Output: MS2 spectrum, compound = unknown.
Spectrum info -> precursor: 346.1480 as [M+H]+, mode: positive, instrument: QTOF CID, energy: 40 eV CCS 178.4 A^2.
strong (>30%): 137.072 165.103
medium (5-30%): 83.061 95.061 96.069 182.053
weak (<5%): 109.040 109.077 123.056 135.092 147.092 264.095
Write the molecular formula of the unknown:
C17H17F2N5O
Which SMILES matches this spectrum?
Cn1ccnc1C1OCCCC1Nc1ncnc2cc(F)c(F)cc12
